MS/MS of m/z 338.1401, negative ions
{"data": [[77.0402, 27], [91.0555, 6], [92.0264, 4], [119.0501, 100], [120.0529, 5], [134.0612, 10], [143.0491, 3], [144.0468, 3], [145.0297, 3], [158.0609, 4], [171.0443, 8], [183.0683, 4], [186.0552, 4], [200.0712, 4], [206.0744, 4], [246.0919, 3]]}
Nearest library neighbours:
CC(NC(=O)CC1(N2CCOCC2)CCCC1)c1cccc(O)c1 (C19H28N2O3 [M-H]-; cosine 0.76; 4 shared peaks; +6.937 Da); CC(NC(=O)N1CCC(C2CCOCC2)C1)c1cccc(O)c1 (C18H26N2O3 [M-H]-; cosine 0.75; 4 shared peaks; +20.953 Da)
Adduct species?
[M-H]-
Exact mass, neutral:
339.1471
Which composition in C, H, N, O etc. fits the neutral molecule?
C20H21NO4
Give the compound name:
4-{methyl[(1r,3r)-3-(3-methoxyphenyl)cyclobutyl]carbamoyl}benzoic acid
Can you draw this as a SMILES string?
COc1cccc(C2CC(N(C)C(=O)c3ccc(C(=O)O)cc3)C2)c1
Instrument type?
Bruker timsTOF Pro 2
CE:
60 eV
Collision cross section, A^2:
184.2
